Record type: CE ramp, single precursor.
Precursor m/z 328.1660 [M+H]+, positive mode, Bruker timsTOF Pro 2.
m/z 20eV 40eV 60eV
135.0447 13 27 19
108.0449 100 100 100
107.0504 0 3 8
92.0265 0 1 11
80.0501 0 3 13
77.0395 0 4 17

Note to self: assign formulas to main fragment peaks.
135.0447 C8H7O2+; 108.0449 C6H6NO+; 80.0501 C5H6N+; 77.0395 C6H5+
Which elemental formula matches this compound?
C18H21N3O3
Structure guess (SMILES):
COc1ccc(C(=O)N2CCN(C(=O)c3ccn(C)c3)CC2)cc1
